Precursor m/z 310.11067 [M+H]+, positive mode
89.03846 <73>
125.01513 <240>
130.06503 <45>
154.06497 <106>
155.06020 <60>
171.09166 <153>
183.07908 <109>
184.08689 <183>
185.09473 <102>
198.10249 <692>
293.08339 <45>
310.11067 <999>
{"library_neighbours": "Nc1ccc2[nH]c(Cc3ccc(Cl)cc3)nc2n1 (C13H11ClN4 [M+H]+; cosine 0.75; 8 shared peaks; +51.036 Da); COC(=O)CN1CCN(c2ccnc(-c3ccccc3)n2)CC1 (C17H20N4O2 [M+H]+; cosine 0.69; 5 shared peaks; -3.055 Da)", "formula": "C18H16ClN3", "fragments": "198.10249 C12H12N3+, 184.08689 C11H10N3+, 183.07908 C11H9N3+, 171.09166 C11H11N2+, 125.01513 C7H6Cl+", "smiles": "c12c(C)cccc1-c1cc(C)nn1C(c1ccc(Cl)cc1)N2", "instrument": "Orbitrap ID-X, MSn scans merged into one pseudo-MS2", "collision_energy": "merged NCE 20/40/45/60"}
